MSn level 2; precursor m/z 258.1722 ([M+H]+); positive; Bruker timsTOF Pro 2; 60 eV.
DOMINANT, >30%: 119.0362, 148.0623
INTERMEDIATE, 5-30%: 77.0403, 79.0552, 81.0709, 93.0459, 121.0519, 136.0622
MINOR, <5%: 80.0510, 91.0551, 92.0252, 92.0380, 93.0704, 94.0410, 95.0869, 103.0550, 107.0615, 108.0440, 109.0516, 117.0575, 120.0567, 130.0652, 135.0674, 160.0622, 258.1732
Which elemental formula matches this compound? C14H19N5
Functional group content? aniline nitrogen; pyrrolidine; pyrazole; pyrimidine
In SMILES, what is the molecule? c1nc(N2CCC3(CCCCC3)C2)c2cn[nH]c2n1
